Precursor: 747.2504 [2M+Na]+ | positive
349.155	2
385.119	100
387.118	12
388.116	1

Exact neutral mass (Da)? 362.1300
State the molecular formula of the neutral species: C18H22N2O4S
Assign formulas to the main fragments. 385.119 C18H22N2NaO4S+
Instrument: Bruker timsTOF Pro 2
CE: stepped 20/40/60 eV
Collision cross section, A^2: 255.2
